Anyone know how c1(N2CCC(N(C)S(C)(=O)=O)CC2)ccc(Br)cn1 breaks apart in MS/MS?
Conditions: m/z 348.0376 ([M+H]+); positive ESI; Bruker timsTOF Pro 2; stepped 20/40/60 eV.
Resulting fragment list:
# abundant (30-100%)
184.9715 239.0186 348.0380
# less abundant (5-30%)
155.9451
Collision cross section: 165.2
